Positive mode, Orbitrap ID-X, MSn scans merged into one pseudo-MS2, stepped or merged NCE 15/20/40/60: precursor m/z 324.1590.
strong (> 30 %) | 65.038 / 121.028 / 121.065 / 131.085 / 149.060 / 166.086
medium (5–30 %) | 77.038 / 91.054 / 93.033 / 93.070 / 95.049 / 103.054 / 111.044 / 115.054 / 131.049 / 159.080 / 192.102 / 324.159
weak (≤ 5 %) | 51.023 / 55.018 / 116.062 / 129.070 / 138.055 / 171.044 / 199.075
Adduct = [M+H]+
Neutral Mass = 323.1521
Candidate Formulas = C20H21NO3 (-1.3 ppm), C14H22N5O2P (+1.9 ppm), C12H23ClFN5O2 (-2.2 ppm), C13H27ClN3O2P (-3.8 ppm), C13H26FN3OS2 (+4.9 ppm); 19 CHNOPSFCl formulas within 5 ppm
Formula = C20H21NO3
Smiles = CCOc1ccccc1C(=O)NC(C)Cc1cc2ccccc2o1
